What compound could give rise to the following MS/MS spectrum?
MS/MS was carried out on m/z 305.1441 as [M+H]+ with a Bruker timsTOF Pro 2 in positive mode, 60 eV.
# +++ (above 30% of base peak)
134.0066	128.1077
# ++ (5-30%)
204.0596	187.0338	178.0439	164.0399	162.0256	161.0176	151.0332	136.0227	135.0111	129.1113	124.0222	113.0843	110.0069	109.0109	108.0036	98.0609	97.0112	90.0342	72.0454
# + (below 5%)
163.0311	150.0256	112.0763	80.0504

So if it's [M+H]+, the molecule itself is 305.1441 - 1.0073 = 304.1368 Da.
33 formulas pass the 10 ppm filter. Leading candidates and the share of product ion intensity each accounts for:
C15H20N4OS +3.4 ppm, 95%
C12H18F2N4O3 +7.0 ppm, 94%
C14H19F3N2O2 -10.0 ppm, 86%
Coverage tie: C15H20N4OS and C12H18F2N4O3. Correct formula C15H20N4OS, mass error +3.4 ppm, RDBE 8.
Top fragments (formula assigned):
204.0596 C10H10N3S+, loss of C5H11NO
178.0439 C8H8N3S+, loss of C7H13NO
162.0256 C8H6N2S+, loss of C7H15N2O
161.0176 C8H5N2S+, loss of C7H16N2O
128.1077 C7H14NO+, loss of C8H7N3S
98.0609 C5H8NO+, loss of C10H13N3S
72.0454 C3H6NO+, loss of C12H15N3S
Fragment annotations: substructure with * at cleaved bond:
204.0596 *CCNc1cncc(-c2cccs2)n1
178.0439 *Nc1cncc(-c2cccs2)n1
162.0256 *c1cncc(-c2cccs2)n1
161.0176 *c1cncc(-c2cccs2)n1
The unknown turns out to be 2,2-dimethyl-N-(2-{[6-(thiophen-2-yl)pyrazin-2-yl]amino}ethyl)propanamide; its formula is C15H20N4OS and its SMILES is N(CCNC(=O)C(C)(C)C)c1cncc(-c2cccs2)n1.
